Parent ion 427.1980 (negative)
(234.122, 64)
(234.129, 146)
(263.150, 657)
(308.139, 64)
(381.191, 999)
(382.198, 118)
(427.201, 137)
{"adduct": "[M+HCOO]-", "neutral_mass": "382.2005", "candidate_formulas": "C21H26N4O3 (-1.8 ppm), C21H29ClF2N2 (+2.8 ppm), C18H27FN4O4 (-4.8 ppm), C9H23F5N10O (+5.6 ppm), C18H33ClF2N2S (-6.0 ppm); 61 CHNOPSFCl formulas within 10 ppm", "formula": "C21H26N4O3", "smiles": "O=C(NCc1ccccc1N1CCOCC1)NC1CCOC1c1cccnc1", "instrument": "Bruker timsTOF Pro 2", "collision_energy": "20 eV", "ccs": "204.8"}
